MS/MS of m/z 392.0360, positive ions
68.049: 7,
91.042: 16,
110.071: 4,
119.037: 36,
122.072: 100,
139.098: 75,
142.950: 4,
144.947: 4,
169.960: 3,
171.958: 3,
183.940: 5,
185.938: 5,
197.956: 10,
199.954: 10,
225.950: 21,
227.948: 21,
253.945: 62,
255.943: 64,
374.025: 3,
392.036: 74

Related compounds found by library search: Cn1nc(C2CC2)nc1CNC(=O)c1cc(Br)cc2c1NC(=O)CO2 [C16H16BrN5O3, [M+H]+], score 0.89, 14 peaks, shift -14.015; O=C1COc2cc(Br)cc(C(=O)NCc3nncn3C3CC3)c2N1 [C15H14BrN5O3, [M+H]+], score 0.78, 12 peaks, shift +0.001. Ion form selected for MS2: [M+H]+. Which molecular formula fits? C15H14BrN5O3. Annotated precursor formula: C15H15BrN5O3+. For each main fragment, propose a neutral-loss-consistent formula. 253.945 C9H5BrNO3+, 225.950 C8H5BrNO2+, 139.098 C6H11N4+, 122.072 C6H8N3+, 119.037 C5H3N4+. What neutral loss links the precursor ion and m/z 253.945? C6H10N4. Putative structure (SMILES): O=C1COc2cc(Br)cc(C(=O)NCc3nc(C4CC4)n[nH]3)c2N1. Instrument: Bruker timsTOF Pro 2. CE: stepped 20/40/60 eV. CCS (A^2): 187.1.
